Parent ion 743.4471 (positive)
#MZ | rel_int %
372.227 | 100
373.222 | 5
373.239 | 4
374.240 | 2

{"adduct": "[2M+H]+", "formula": "C21H29N3O3", "fragments": "372.227 C21H30N3O3+", "rdbe": "9", "instrument": "Bruker timsTOF Pro 2", "collision_energy": "20 eV", "ccs": "285.2"}
